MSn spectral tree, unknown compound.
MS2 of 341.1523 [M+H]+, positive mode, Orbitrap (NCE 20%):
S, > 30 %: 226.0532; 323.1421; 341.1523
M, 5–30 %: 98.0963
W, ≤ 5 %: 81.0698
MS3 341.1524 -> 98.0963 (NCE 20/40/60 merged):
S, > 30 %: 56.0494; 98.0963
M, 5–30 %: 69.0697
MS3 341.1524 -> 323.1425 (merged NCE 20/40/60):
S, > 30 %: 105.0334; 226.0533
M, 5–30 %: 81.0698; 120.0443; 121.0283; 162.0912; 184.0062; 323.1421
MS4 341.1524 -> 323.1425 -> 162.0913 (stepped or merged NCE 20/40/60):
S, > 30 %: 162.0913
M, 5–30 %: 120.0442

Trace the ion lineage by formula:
C16H25N2O4S+ -(C10H13NO4S)-> C6H12N+
C16H25N2O4S+ -(H2O)-> C16H23N2O3S+ -(C6H11NO2S)-> C10H12NO+
1. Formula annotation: C16H24N2O4S
2. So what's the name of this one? 4-(3-hydroxy-4-methylpiperidine-1-carbonyl)-N-(propan-2-yl)benzene-1-sulfonamide
3. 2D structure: CC(C)NS(=O)(=O)c1ccc(C(=O)N2CCC(C)C(O)C2)cc1
